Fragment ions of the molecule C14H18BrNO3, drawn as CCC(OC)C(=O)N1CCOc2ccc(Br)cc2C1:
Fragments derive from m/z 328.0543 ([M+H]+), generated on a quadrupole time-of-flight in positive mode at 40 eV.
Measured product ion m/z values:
72.0448/9% [C3H6NO+], 73.0650/100% [C4H9O+], 105.0696/5% [C8H9+], 112.0757/27% [C6H10NO+],
132.0571/13% [C9H8O+], 133.0650/57% [C9H9O+], 144.1020/24% [C7H14NO2+], 175.0629/26% [C10H9NO2+],
184.9599/17% [C7H6BrO+]
